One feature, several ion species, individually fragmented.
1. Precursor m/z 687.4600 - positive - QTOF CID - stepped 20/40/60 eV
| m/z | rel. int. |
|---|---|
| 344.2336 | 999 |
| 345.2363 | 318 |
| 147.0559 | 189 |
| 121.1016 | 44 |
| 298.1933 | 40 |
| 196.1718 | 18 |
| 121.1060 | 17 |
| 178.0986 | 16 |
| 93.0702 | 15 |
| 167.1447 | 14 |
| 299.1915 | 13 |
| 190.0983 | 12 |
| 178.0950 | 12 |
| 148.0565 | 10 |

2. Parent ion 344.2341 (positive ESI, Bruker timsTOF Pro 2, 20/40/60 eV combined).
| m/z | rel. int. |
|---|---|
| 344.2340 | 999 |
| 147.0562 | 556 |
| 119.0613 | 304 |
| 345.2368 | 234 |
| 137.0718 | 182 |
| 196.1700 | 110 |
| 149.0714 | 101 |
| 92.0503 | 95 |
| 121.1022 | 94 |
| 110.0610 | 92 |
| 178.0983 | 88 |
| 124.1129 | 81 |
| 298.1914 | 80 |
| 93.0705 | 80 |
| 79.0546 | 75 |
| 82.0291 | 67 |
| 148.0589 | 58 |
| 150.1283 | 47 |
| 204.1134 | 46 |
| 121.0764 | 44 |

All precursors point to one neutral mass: 343.2264 from 687.4600 as [2M+H]+, 343.2268 from 344.2341 as [M+H]+.
Formula	C20H29N3O2
Fragments	from the [M+H]+ precursor, 196.1700 C12H22NO+, 149.0714 C8H9N2O+, 147.0562 C8H7N2O+, 121.1022 C9H13+, 119.0613 C7H7N2+
Smiles	C12(CCCCC1)C(OCC)CC2N(C)C(=O)c1cnc(C2CC2)nc1
